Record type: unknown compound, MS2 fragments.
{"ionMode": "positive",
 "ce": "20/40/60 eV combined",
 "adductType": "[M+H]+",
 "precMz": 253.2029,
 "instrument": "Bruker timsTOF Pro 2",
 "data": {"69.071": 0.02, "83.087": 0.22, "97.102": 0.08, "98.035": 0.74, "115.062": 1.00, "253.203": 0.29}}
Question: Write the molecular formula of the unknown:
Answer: C13H24N4O
Question: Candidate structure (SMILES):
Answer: CC(C)CCC1CCCC1NCc1nc(=O)[nH][nH]1
Question: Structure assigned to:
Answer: 5-({[2-(3-methylbutyl)cyclopentyl]amino}methyl)-2,3-dihydro-1H-1,2,4-triazol-3-one
